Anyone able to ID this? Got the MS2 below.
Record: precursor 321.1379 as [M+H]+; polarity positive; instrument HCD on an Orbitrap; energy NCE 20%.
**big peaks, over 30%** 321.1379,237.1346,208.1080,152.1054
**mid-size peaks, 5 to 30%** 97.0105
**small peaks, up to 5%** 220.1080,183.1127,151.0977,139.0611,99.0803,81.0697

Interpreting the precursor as [M+H]+ gives M = 321.1379 - 1.0073, i.e. 320.1306 Da.
A 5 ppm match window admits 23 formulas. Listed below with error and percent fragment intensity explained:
C15H20N4O2S -0.2 ppm, 100%
C12H18F2N4O4 +3.2 ppm, 93%
C12H21FN4O3S -3.8 ppm, 98%
Taking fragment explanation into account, C15H20N4O2S ranks highest (-0.2 ppm; RDBE 8).
Reading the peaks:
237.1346 C11H17N4O2+, loss of C4H4S
220.1080 C11H14N3O2+, loss of C4H7NS
208.1080 C10H14N3O2+, loss of C5H7NS
152.1054 C7H12N4+, loss of C8H9O2S
97.0105 C5H5S+, loss of C10H16N4O2
Matched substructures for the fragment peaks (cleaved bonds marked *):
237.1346 *CNC(=O)Nc1cnn(CC2CCCCO2)c1
208.1080 *C(=O)Nc1cnn(CC2CCCCO2)c1
97.0105 *Cc1cccs1
What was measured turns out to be O=C(NCc1cccs1)Nc1cnn(CC2CCCCO2)c1, i.e. C15H20N4O2S.
